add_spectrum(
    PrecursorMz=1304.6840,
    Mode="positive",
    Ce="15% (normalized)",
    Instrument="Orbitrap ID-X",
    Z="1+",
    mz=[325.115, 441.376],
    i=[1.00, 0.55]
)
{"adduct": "[M+NH4]+", "neutral_mass": "1286.6507", "formula": "C60H102O29", "groups": "alcohol; glycoside; steroid-type tetracycle", "smiles": "OC1C(O)C(CO)OC(OC2C(CO)OC(OC3CCC4C(=CCC5C4(C)C(O)CC4(C)C(C(C)CCC(OC6OC(COC7OC(CO)C(O)C(O)C7O)C(O)C(O)C6OC6OC(CO)C(O)C(O)C6O)C(C)(C)O)CCC54C)C3(C)C)C(O)C2O)C1O", "name": "Isomogroside V"}
